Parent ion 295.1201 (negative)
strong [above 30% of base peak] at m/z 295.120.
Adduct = [M-H]-
Candidate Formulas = C16H16N4O2 (+0.2 ppm), C9H16N10S (-2.1 ppm), C11H17ClN8 (+3.1 ppm), C10H22Cl2N6 (-3.1 ppm), C13H17FN4O3 (-3.7 ppm); 15 CHNOPSFCl formulas within 5 ppm
Formula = C16H16N4O2
Instrument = Orbitrap ID-X
Collision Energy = 20% (normalized)
